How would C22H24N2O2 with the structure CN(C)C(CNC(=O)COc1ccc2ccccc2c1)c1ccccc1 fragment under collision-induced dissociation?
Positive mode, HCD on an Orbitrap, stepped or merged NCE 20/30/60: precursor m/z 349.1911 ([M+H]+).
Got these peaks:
```
peak_mz = 349.191 | abundance = 20
peak_mz = 304.133 | abundance = 100
peak_mz = 185.060 | abundance = 7
peak_mz = 157.065 | abundance = 33
peak_mz = 155.060 | abundance = 12
peak_mz = 145.065 | abundance = 9
peak_mz = 132.081 | abundance = 68
peak_mz = 129.070 | abundance = 38
peak_mz = 120.081 | abundance = 45
peak_mz = 117.070 | abundance = 13
peak_mz = 117.057 | abundance = 8
peak_mz = 105.070 | abundance = 20
```
